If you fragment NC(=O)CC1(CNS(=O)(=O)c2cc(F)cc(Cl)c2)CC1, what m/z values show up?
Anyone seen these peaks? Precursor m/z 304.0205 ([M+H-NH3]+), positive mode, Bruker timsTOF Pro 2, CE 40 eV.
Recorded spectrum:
data <- data.frame(mzs = c(95.049, 105.959, 108.985, 128.991, 156.997, 192.952),
  intensities = c(0.03, 0.03, 0.06, 1.00, 0.15, 0.04),
  ion = c("C6H7O+", NA, NA, "C6H3ClF+", "C6H5O3S+", "C6H3ClFO2S+"))
CCS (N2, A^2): 160.1
